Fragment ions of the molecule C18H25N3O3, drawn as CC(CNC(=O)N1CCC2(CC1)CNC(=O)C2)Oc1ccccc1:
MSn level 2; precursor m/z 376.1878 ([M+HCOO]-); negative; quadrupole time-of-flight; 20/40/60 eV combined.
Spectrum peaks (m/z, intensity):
<mzs>93.034 192.065 252.171 330.176 330.186</mzs>
<intensities>100 4 3 7 40</intensities>
